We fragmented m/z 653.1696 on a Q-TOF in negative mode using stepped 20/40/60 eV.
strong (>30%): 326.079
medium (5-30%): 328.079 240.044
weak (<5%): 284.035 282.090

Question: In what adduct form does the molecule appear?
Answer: [2M-H]-
Question: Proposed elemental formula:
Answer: C15H18ClNO5
Question: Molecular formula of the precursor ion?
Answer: C30H35Cl2N2O10-
Question: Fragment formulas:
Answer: 326.079 C15H17ClNO5-
Question: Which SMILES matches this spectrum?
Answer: C1C(C(=O)O)OCCN1C(=O)c1cc(Cl)ccc1OC(C)C
Question: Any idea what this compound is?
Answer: 4-[5-chloro-2-(propan-2-yloxy)benzoyl]morpholine-2-carboxylic acid
